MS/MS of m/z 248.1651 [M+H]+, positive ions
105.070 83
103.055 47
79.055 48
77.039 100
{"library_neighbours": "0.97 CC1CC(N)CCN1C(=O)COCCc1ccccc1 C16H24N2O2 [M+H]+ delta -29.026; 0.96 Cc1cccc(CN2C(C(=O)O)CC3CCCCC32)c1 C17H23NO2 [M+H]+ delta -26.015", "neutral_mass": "247.1572", "formula": "C15H21NO2", "fragments": "105.070 C8H9+, 103.055 C8H7+, 79.055 C6H7+, 77.039 C6H5+", "smiles": "Cc1ccccc1CN1C(C)CCCC1C(=O)O", "instrument": "Bruker timsTOF Pro 2", "collision_energy": "60 eV", "ccs": "154.3"}
